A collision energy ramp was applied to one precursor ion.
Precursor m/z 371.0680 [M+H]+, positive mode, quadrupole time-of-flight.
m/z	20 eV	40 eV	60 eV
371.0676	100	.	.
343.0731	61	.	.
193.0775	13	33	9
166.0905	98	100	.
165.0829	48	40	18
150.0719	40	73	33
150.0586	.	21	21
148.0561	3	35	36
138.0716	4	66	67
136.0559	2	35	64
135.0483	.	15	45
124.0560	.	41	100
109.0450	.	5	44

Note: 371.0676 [C16H14F3N2O3S+] is the top peak at low CE, replaced by 124.0560 [C7H7FN+] once the energy is high.
Q: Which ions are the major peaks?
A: 343.0731 C15H14F3N2O2S+; 193.0775 C10H10FN2O+; 166.0905 C9H11FN2+; 148.0561 C9H7FN+; 138.0716 C8H9FN+; 136.0559 C8H7FN+; 124.0560 C7H7FN+; 109.0450 C7H6F+
Q: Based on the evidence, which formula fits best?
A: C16H13F3N2O3S
Q: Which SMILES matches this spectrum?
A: O=C1CN(S(=O)(=O)c2c(F)cccc2F)CCN1c1cccc(F)c1
